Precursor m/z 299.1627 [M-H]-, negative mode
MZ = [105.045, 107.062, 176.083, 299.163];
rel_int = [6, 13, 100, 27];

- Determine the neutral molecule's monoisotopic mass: 300.1699
- From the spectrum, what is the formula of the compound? C15H20N6O
- Which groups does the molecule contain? amide, pyrazole
- Structural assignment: CC(C)c1nnc2n1CCN(C(=O)c1n[nH]c3c1CCC3)C2
- Instrument: Bruker timsTOF Pro 2
- Energy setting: 20/40/60 eV combined
- Collision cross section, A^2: 180.2
